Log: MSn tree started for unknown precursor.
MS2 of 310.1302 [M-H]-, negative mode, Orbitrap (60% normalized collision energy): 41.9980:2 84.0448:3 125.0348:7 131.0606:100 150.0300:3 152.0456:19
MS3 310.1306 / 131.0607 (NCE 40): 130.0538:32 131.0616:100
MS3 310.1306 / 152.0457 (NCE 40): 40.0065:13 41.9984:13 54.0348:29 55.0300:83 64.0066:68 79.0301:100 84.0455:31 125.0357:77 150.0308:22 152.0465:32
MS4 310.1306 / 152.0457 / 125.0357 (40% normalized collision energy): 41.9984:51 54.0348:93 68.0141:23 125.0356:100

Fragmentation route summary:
C16H16N5O2-, minus C8H9N3O2 gives C8H7N2-
C16H16N5O2-, minus C10H10N2 gives C6H6N3O2-, minus CHN gives C5H5N2O2-
formula: C16H17N5O2
smiles: Cc1nc2ccccc2n1C1CN(c2cc(=O)n(C)c(=O)[nH]2)C1
